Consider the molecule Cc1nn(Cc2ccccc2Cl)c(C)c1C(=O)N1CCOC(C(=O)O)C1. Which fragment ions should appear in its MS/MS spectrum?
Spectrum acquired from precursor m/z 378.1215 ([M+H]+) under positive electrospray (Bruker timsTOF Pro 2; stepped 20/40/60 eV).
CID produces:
89.0394 : 64 = C7H5+, 90.0470 : 26 = C7H6+, 99.0008 : 57, 123.0559 : 74 = C6H7N2O+, 125.0158 : 999 = C7H6Cl+, 221.0844 : 65 = C12H14ClN2+, 247.0644 : 47 = C13H12ClN2O+, 378.1218 : 757 = C18H21ClN3O4+
Collision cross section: 182.6
